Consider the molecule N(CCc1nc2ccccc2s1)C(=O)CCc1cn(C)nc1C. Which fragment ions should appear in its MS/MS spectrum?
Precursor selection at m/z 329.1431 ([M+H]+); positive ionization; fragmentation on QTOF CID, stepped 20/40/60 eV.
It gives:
m/z 109.0111 <18>  109.0765 <30>[C6H9N2+]  150.0378 <13>[C8H8NS+]  162.0378 <100>[C9H8NS+]  164.0345 <6>  168.1137 <18>[C8H14N3O+]  179.0641 <5>[C9H11N2S+]  329.1434 <20>[C17H21N4OS+].
